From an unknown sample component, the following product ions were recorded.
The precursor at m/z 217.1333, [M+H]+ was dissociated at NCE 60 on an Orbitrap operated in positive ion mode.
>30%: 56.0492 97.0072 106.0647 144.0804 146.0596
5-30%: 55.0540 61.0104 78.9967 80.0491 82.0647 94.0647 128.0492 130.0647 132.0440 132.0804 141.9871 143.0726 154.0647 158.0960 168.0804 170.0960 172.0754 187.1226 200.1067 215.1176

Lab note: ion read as [M+H]+, so M = 217.1333 - 1.0073 = 216.1260 Da.
Only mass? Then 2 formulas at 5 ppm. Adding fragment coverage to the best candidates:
C13H16N2O -1.1 ppm, 79%
C8H16F4N2 +4.9 ppm, 0%
In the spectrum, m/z 144.0804 is attributed to C10H10N+ from C13H16N2O, which C8H16F4N2 cannot reproduce.
Most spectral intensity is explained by C13H16N2O; it sits at -1.1 ppm with RDBE 7.
Working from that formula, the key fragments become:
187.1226 C12H15N2+, loss of formaldehyde (CH2O)
146.0596 C9H8NO+, loss of C4H9N
144.0804 C10H10N+, loss of C3H7NO
132.0804 C9H10N+, loss of C4H7NO
132.0440 C8H6NO+, loss of C5H11N
106.0647 C7H8N+, loss of C6H9NO
97.0072 C8H+, loss of C5H16N2O
82.0647 C5H8N+, loss of C8H9NO
56.0492 C3H6N+, loss of C10H11NO
Substructures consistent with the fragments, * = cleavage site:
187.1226 *Nc1ccccc1CC1(*)CCNCC1
146.0596 *C1(*)Cc2ccccc2NC1=O
132.0440 *Cc1ccccc1NC(*)=O
106.0647 *Cc1ccccc1N*
All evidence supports C13H16N2O with the connectivity O=C1Nc2ccccc2CC12CCNCC2.
